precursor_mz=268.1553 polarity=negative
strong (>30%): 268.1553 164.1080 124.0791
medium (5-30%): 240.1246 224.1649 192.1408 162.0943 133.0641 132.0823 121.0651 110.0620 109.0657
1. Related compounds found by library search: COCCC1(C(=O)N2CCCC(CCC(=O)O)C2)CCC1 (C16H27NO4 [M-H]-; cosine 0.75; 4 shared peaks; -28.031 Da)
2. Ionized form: [M-H]-
3. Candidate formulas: C14H23NO4 (-0.5 ppm), C8H24N5O3P (+3.3 ppm), C15H19N5 (-5.5 ppm), C10H19N7O2 (+9.5 ppm); 12 CHNOPSFCl formulas within 10 ppm
4. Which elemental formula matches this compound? C14H23NO4
5. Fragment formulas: 240.1246 C12H18NO4-, 224.1649 C13H22NO2-, 192.1408 C12H18NO-, 164.1080 C10H14NO-, 110.0620 C6H8NO-
6. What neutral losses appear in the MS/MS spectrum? C2H4 (ethylene) to 240.1246; CO2 (carbon dioxide) to 224.1649
7. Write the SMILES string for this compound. COCCC1(C(=O)N2CCC(C(=O)O)CC2)CCC1
8. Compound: 1-[1-(2-methoxyethyl)cyclobutanecarbonyl]piperidine-4-carboxylic acid
9. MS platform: Bruker timsTOF Pro 2
10. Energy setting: 40 eV
11. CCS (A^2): 172.0
